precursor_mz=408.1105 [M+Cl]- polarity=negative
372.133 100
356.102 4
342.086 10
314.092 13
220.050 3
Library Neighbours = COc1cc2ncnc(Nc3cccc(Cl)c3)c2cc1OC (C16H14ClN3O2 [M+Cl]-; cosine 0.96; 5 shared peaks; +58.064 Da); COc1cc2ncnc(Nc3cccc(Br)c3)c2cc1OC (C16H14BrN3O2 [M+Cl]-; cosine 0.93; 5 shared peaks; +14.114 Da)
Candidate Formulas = C8H21F5N7O2P (-0.9 ppm), C11H25Cl2N7O3 (+4.0 ppm), C22H19N3O3 (-4.1 ppm); 45 CHNOPSFCl formulas within 5 ppm
Formula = C22H19N3O3
Fragments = 372.133 C22H18N3O3-, 356.102 C21H14N3O3-, 342.086 C20H12N3O3-, 314.092 C19H12N3O2-
Class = Diphenylethers
Groups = methoxy, aniline nitrogen, benzene ring, pyrimidine
Smiles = COc1cc2ncnc(Nc3ccc(Oc4ccccc4)cc3)c2cc1OC
Instrument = Orbitrap ID-X
Collision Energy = merged NCE 15/20/60
